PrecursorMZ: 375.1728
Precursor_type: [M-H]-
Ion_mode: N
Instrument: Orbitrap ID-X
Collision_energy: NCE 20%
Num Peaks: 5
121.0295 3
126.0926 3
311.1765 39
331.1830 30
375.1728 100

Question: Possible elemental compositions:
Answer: C20H25FN2O4 (+0.6 ppm), C16H30ClN4O2P (+1.6 ppm), C21H26F2N2S (+4.3 ppm); 38 CHNOPSFCl formulas within 5 ppm
Question: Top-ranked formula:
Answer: C20H25FN2O4
Question: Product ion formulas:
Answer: 331.1830 C19H24FN2O2-, 311.1765 C19H23N2O2-
Question: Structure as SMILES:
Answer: O=C(O)c1ccc(C(=O)N2CCC(NC(=O)C3CCCCC3)CC2)c(F)c1
